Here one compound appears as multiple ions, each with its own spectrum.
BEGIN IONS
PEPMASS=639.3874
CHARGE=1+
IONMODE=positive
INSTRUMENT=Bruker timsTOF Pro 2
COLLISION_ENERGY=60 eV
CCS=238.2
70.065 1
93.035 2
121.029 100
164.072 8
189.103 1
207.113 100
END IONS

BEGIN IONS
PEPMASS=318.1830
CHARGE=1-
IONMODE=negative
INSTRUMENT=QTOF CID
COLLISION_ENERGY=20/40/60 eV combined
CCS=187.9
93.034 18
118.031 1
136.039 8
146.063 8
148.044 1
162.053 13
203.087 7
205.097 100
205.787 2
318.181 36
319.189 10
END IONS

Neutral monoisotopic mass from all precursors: 319.1901 from 639.3874 as [2M+H]+, 319.1903 from 318.1830 as [M-H]-.
Question: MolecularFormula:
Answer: C17H25N3O3
Question: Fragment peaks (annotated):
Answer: from the [M-H]- precursor, 205.097 C11H13N2O2-; 136.039 C7H6NO2-; 93.034 C6H5O-
Question: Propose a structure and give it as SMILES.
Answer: CC(C)C(C)NC(=O)N1CCN(C(=O)c2cccc(O)c2)CC1
